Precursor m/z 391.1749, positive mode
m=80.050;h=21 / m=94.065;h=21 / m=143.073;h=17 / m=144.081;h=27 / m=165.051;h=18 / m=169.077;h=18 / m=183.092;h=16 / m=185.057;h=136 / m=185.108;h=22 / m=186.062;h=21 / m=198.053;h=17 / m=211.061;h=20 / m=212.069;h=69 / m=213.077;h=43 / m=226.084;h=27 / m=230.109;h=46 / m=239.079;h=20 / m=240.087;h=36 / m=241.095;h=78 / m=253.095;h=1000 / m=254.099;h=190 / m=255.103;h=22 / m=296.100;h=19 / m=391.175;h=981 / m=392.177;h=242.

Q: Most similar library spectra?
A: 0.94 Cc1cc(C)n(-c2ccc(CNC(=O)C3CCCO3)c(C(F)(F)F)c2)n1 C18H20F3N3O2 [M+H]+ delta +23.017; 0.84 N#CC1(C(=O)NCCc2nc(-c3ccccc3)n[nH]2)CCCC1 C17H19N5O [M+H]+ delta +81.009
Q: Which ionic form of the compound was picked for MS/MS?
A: [M+H]+
Q: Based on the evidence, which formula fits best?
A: C20H21F3N4O
Q: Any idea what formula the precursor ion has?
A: C20H22F3N4O+
Q: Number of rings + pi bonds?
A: 11
Q: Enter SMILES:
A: Cc1cc(C)n(-c2ccc(CNC(=O)C3(C#N)CCCC3)c(C(F)(F)F)c2)n1
Q: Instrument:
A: Bruker timsTOF Pro 2
Q: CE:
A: stepped 20/40/60 eV
Q: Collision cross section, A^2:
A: 185.4
